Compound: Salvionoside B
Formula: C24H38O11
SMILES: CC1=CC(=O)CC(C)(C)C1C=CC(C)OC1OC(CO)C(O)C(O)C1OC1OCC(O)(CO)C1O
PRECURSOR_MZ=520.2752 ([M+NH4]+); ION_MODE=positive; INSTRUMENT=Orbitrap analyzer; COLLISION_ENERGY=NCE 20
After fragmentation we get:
133.101/16
137.096/3
191.143/100
209.154/88
371.206/3
